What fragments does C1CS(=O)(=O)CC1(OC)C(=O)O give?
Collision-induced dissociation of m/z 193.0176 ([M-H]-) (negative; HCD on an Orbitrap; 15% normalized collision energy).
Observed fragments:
193.0169 (41, C6H9O5S-), 160.9907 (100, C5H5O4S-), 149.0264 (12), 117.0011 (30, C4H5O2S-), 97.0290 (26, C5H5O2-), 63.9620 (22, O2S-)
